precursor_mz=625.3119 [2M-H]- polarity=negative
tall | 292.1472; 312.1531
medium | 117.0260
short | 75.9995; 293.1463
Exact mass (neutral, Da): 313.1602
Molecular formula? C15H21F2N3O2
Which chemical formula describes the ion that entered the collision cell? C30H41F4N6O4-
Annotate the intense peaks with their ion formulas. 312.1531 C15H20F2N3O2-, 292.1472 C15H19FN3O2-, 117.0260 C4H3F2N2-
Deduced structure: C1CCCCC12CC(NC(=O)c1cc(C(F)F)[nH]n1)CCO2
Which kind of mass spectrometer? Bruker timsTOF Pro 2
Which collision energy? 60 eV
CCS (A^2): 251.4
